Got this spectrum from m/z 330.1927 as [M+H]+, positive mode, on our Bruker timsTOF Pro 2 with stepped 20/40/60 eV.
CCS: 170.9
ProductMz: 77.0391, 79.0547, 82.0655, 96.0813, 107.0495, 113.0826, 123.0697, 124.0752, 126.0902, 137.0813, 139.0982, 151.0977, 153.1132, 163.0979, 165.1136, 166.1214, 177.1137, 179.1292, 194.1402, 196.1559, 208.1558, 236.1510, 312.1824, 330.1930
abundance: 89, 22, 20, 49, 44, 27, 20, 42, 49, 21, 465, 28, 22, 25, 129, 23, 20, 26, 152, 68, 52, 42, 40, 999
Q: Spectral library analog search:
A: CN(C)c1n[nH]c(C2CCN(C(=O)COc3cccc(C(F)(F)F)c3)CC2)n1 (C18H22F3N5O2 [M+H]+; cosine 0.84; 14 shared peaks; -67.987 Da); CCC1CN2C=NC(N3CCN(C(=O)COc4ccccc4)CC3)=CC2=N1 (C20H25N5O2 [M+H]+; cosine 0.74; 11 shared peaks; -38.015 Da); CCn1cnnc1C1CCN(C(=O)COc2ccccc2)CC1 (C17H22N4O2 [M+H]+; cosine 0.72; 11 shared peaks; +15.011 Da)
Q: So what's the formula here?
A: C17H23N5O2
Q: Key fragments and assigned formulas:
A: 208.1558 C10H18N5+, 196.1559 C9H18N5+, 194.1402 C9H16N5+, 165.1136 C8H13N4+, 139.0982 C6H11N4+, 126.0902 C7H12NO+, 96.0813 C6H10N+, 77.0391 C6H5+
Q: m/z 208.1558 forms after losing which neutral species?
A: C7H6O2
Q: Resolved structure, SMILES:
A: CN(C)c1n[nH]c(C2CCN(C(=O)COc3ccccc3)CC2)n1
